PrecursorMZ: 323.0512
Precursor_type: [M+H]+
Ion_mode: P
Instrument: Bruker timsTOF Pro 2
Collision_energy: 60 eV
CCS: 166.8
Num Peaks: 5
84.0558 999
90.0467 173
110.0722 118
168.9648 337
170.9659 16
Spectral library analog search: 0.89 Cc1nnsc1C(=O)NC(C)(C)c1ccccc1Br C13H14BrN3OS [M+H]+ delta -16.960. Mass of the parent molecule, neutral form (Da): 322.0429. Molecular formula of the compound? C13H15BrN4O. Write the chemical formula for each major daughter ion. 168.9648 C7H6Br+; 90.0467 C7H6+; 84.0558 C3H6N3+. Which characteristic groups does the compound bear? amide; benzene ring; aryl bromide. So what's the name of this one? 2-(3-bromophenyl)-N-[1-(4-methyl-4H-1,2,4-triazol-3-yl)ethyl]acetamide. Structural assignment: Cn1cnnc1C(C)NC(=O)Cc1cccc(Br)c1.
